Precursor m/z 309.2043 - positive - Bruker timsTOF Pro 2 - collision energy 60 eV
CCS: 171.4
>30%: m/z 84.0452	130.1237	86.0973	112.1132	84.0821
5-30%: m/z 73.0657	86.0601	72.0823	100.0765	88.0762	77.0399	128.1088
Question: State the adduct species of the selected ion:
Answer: [M+H]+
Question: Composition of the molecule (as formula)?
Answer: C14H24N6O2
Question: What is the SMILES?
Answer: CCC1CN(C(=O)NCc2nnnn2CC2CC2)CCCO1
